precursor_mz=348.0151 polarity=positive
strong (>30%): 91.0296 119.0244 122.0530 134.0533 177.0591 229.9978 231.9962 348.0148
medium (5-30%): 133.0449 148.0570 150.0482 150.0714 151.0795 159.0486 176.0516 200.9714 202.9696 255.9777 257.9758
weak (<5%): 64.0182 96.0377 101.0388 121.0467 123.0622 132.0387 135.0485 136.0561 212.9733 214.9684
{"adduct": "[M+H]+", "formula": "C15H11BrFN3O", "smiles": "N#Cc1ccc(C(=O)N2CCc3c(Br)ccc(F)c3C2)[nH]1", "instrument": "Bruker timsTOF Pro 2", "collision_energy": "20/40/60 eV combined", "ccs": "172.3"}
